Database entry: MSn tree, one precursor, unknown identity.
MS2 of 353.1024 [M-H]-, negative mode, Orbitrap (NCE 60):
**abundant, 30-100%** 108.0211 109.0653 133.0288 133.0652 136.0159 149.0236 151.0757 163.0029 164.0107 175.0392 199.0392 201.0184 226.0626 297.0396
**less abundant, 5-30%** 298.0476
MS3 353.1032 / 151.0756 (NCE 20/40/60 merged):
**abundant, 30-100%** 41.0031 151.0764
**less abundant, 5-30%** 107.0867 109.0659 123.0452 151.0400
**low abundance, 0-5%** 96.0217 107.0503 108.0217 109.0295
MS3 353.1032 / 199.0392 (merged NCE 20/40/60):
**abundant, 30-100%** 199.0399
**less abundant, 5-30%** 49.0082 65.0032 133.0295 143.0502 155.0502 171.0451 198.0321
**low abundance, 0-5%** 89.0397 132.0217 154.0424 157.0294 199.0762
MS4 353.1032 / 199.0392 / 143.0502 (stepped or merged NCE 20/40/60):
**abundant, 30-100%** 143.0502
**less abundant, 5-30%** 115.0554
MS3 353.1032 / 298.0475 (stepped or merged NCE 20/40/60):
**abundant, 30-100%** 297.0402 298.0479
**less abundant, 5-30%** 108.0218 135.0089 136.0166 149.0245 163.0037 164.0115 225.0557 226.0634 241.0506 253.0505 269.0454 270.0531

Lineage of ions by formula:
C20H17O6-, minus C8H10O3 gives C12H7O3-, minus C2O2 gives C10H7O-
C20H17O6-, minus C4H7 gives C16H10O6-
What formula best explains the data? C20H18O6
What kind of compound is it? Phenylpropanoids and polyketides > Isoflavonoids
Biosynthetic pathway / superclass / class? Shikimates and Phenylpropanoids / Isoflavonoids
Assigned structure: CC(C)=CCc1c(O)cc(O)c2c(=O)c(-c3ccc(O)cc3O)coc12
Compound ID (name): 2,3-Dehydrokievitone
Family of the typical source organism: Fabaceae
